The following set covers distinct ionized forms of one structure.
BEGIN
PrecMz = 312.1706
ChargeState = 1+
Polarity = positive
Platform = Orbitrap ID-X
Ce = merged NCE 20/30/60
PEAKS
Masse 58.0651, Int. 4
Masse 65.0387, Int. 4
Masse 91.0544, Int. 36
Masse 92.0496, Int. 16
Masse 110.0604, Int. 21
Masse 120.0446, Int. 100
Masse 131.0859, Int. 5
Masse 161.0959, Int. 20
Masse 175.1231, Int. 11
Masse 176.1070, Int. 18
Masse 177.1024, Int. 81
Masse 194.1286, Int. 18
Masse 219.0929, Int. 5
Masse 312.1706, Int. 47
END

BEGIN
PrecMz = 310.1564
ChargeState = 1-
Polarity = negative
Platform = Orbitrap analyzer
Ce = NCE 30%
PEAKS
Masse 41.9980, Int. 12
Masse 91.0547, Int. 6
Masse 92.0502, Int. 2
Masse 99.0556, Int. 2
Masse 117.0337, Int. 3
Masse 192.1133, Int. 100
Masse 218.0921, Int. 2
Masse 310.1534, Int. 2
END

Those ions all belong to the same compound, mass 311.1633 from 312.1706 as [M+H]+, 311.1637 from 310.1564 as [M-H]-.
Molecular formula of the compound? C18H21N3O2
What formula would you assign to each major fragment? from the [M-H]- precursor, 91.0547 C7H7-; 41.9980 CNO-
Proposed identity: 6-Methyl-N-(3-phenylacetylamino-propyl)-nicotinamide
Annotation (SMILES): Cc1ccc(C(=O)NCCCNC(=O)Cc2ccccc2)cn1
